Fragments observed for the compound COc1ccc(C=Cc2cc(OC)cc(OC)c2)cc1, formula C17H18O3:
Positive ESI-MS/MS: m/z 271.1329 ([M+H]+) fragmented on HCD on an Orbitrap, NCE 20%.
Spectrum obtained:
over 30%: m/z 147.0801 [C10H11O+], 271.1331 [C17H19O3+]
5 to 30%: m/z 91.0539 [C7H7+], 111.0437, 121.0644 [C8H9O+], 135.0802 [C9H11O+], 159.0802, 239.1065 [C16H15O2+]
up to 5%: m/z 151.0763, 163.0752 [C10H11O2+]
